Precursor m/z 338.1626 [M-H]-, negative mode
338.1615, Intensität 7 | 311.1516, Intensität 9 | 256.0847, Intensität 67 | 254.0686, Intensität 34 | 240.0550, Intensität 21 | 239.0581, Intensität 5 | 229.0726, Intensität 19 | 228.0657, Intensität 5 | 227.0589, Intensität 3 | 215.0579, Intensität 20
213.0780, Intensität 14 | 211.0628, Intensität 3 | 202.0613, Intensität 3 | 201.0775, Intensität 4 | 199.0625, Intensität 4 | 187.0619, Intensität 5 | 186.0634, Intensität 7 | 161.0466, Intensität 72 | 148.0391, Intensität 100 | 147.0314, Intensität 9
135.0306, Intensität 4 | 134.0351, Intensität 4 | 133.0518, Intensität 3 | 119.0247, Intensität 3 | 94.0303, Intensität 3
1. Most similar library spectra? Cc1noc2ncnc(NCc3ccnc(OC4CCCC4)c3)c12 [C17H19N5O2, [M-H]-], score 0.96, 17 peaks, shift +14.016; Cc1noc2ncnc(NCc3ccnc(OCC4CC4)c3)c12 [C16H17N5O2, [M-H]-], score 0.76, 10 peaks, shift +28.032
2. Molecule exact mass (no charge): 339.1695
3. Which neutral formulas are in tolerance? C18H21N5O2 (+1.0 ppm), C12H27Cl2N7 (-1.8 ppm), C15H22FN5O3 (-2.3 ppm), C16H26N3O3P (-3.8 ppm); 33 CHNOPSFCl formulas within 10 ppm
4. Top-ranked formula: C18H21N5O2
5. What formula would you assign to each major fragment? 311.1516 C17H19N4O2-; 256.0847 C12H10N5O2-; 254.0686 C12H8N5O2-; 161.0466 C7H5N4O-; 147.0314 C6H3N4O-
6. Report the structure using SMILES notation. Cc1noc2ncnc(NCc3ccnc(OC4CCCCC4)c3)c12
7. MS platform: Bruker timsTOF Pro 2
8. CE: 40 eV
9. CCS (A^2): 192.6
